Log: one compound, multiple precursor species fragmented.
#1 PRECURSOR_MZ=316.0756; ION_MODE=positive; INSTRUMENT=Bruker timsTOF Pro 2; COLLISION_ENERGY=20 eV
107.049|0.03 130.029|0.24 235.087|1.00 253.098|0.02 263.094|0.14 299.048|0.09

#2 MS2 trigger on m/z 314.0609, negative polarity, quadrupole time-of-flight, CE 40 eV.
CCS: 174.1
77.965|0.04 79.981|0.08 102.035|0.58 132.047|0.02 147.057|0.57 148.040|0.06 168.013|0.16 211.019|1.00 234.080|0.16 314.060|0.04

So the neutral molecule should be 315.0683 from 316.0756 as [M+H]+; 315.0682 from 314.0609 as [M-H]-.
formula: C15H13N3O3S
fragments: from the [M-H]- precursor, 234.080 C15H10N2O-; 211.019 C8H7N2O3S-; 168.013 C7H6NO2S-; 147.057 C8H7N2O-; 102.035 C7H4N-
smiles: Cc1ccc(NC(=O)c2cccc(C#N)c2)cc1S(N)(=O)=O
